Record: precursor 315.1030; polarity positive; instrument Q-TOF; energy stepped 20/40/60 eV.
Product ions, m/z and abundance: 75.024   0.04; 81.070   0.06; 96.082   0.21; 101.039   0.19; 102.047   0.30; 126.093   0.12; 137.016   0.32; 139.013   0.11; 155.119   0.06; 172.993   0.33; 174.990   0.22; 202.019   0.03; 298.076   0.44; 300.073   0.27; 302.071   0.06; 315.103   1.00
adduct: [M+H]+
neutral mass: 314.0953
candidate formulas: C18H15FO4 (+0.9 ppm), C9H18N2O10 (-1.3 ppm), C10H16F6O4 (+1.4 ppm), C15H20Cl2N2O (+1.4 ppm), C9H9F3N10 (-2.1 ppm); 63 CHNOPSFCl formulas within 10 ppm
formula: C15H20Cl2N2O
fragments: 298.076 C15H18Cl2NO+; 172.993 C8H7Cl2+; 137.016 C8H6Cl+; 102.047 C8H6+; 96.082 C6H10N+
smiles: NC(=O)CC1CCCN(CCc2cc(Cl)cc(Cl)c2)C1
name: 2-{1-[2-(3,5-dichlorophenyl)ethyl]piperidin-3-yl}acetamide
